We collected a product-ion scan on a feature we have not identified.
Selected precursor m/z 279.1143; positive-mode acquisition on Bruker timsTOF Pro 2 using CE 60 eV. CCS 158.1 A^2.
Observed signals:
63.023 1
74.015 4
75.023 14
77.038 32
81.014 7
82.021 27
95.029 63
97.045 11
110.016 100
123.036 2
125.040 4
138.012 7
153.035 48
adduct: [M+H]+
fragments: 153.035 C8H6FO2+; 110.016 C6H3FO+; 95.029 C6H4F+
formula: C14H15FN2O3
rdbe: 8
smiles: n1oc(C)cc1CN(C)C(=O)c1ccc(OC)cc1F
